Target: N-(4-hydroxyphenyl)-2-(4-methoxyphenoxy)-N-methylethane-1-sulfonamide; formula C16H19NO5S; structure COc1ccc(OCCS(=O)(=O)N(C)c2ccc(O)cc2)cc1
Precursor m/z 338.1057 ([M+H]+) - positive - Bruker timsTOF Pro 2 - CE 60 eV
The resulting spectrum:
    80.060, 10.1 "C6H8+"
    94.041, 31.7 "C6H6O+"
    94.067, 12.9
    108.044, 20.9 "C6H6NO+"
    110.062, 26.8
    111.078, 13.2 "C7H11O+"
    122.060, 100.0 "C7H8NO+"
    123.067, 33.8 "C7H9NO+"
    123.070, 11.7
    134.057, 19.4
    134.060, 10.1
